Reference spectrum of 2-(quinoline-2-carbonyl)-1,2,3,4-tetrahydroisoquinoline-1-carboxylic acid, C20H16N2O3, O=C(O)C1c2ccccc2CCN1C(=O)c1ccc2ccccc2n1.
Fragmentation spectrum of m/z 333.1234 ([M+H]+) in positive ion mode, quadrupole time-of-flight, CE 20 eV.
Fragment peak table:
128.050 15 C9H6N+
132.081 26 C9H10N+
136.076 5 C8H10NO+
156.045 13 C10H6NO+
287.118 100 C19H15N2O+
289.130 7
333.124 85 C20H17N2O3+
Ion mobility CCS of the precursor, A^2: 175.9
